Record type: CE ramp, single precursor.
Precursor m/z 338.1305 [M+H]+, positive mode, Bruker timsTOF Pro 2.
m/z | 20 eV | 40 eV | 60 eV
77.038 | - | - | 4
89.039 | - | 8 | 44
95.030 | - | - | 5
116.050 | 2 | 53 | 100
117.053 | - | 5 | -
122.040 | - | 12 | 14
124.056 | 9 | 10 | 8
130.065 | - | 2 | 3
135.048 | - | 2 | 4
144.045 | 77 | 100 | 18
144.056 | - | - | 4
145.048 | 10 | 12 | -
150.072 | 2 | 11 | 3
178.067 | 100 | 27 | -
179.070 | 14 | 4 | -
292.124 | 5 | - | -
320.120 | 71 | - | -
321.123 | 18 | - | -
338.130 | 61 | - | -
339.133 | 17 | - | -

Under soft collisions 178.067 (C10H9FNO+) leads; under hard collisions 116.050 (C8H6N+) leads.
{"fragments": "320.120 C19H15FN3O+; 178.067 C10H9FNO+; 150.072 C9H9FN+; 144.045 C9H6NO+; 124.056 C7H7FN+; 122.040 C7H5FN+; 116.050 C8H6N+; 89.039 C7H5+", "formula": "C19H16FN3O2", "smiles": "N#CCc1cccc(C(=O)NC2CCN(c3ccccc3F)C2=O)c1"}
